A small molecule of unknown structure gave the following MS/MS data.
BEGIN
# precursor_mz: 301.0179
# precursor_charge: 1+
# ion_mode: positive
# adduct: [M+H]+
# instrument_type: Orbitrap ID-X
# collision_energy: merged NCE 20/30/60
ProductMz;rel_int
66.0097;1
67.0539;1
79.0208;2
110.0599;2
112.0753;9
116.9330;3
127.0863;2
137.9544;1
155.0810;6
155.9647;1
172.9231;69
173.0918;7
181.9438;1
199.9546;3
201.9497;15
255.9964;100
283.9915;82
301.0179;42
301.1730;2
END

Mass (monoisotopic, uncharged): 300.0110. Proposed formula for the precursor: C11H14BrN2O3+. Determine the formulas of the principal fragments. 283.9915 C11H11BrNO3+; 255.9964 C10H11BrNO2+; 172.9231 C5H2BrO2+. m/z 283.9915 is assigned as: C11H11BrNO3+. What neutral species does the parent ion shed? H3N (ammonia) to 283.9915; CH3NO (formamide (or NH3 + CO)) to 255.9964. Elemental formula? C11H13BrN2O3. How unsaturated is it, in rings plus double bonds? 6. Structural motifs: amide; piperidine; furan; aryl bromide. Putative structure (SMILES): c1(C(=O)N2CCC(C(N)=O)CC2)ccc(Br)o1.
